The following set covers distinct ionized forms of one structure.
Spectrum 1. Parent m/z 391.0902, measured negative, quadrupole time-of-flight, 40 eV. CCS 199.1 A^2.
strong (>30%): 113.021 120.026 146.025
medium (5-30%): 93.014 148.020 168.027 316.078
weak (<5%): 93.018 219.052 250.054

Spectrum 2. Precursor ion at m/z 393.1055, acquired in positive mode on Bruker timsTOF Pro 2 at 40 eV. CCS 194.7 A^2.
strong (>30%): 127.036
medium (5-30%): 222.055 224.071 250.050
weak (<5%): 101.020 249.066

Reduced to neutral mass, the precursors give 392.0975 from 391.0902 as [M-H]-, 392.0982 from 393.1055 as [M+H]+.
{"formula": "C22H14F2N2O3", "fragments": "from the [M+H]+ precursor, 250.050 C15H8NO3+; 249.066 C15H9N2O2+; 224.071 C14H10NO2+; 222.055 C14H8NO2+; 127.036 C7H5F2+", "smiles": "O=C(NCc1cc(F)ccc1F)c1cccc(N2C(=O)c3ccccc3C2=O)c1", "name": "N-[(2,5-difluorophenyl)methyl]-3-(1,3-dioxo-2,3-dihydro-1H-isoindol-2-yl)benzamide"}
